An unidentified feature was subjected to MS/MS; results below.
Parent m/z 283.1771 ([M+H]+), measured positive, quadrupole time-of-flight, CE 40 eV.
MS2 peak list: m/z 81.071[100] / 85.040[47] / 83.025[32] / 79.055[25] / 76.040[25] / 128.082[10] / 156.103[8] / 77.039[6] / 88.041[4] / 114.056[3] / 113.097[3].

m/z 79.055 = C6H7+
Neutral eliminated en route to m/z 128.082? C8H13NO2
Molecular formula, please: C13H22N4O3
Best-matching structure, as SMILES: c1(CN(C)C(=O)NC2CCCC(OC)C2)nc(C)no1
